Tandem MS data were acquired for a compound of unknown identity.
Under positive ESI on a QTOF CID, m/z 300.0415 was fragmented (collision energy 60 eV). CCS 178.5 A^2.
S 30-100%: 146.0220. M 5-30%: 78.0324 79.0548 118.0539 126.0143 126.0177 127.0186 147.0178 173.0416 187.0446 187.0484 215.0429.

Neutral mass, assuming [M+H-CH3OH]+: 300.0415 + 31.0189 = 331.0604 Da.
83 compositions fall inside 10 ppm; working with C13H12F3N3O2S (+0.6 ppm; RDBE 8).
Interpreting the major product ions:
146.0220 C6H3F3N+, loss of C6H6N2OS
126.0143 C6H2F2N+, loss of C6H7FN2OS
78.0324 C5H4N+, loss of C7H5F3N2OS
Possible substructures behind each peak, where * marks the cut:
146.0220 *c1cc(C(F)(F)F)ccn1
78.0324 *c1ccnc(*)c1
Note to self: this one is COCc1nc(C)c(C(=O)Nc2cc(C(F)(F)F)ccn2)s1, C13H12F3N3O2S.
